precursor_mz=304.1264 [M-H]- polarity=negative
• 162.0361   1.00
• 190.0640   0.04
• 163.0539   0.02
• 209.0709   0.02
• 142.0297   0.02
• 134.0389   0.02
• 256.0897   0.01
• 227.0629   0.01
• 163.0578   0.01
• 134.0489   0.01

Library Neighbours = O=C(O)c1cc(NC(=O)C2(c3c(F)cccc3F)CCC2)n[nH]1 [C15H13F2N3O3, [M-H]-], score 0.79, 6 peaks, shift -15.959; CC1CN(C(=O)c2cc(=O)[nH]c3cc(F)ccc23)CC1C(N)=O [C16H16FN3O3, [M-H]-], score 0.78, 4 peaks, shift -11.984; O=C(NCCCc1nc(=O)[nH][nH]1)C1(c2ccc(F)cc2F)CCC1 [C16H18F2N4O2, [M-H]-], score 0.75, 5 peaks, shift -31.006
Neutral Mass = 305.1340
Candidate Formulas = C16H17F2N3O (-1.0 ppm), C11H23N5OS2 (-2.4 ppm), C9H14F3N9 (+4.1 ppm), C9H22F2N3O4P (+6.8 ppm), C9H20N7O3P (-9.3 ppm); 27 CHNOPSFCl formulas within 10 ppm
Formula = C16H17F2N3O
Fragments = 162.0361 C9H5FNO-
Groups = amide, benzene ring, pyrazole, aryl fluoride
Smiles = O=C(NCCc1cn[nH]c1)C1(c2c(F)cccc2F)CCC1
Name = 1-(2,6-difluorophenyl)-N-[2-(1H-pyrazol-4-yl)ethyl]cyclobutane-1-carboxamide
Instrument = Bruker timsTOF Pro 2
Collision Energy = 40 eV
Ccs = 165.9
